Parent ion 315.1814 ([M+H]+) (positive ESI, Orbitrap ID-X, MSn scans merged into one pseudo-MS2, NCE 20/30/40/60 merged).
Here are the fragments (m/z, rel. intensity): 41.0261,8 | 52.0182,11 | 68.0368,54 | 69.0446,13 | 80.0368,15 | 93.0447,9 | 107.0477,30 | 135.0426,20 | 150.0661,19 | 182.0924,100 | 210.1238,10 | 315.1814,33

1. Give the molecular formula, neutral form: C17H22N4O2
2. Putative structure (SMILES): COCc1nc(OC)cc(N2CC(C)(C)C2c2cccnc2)n1
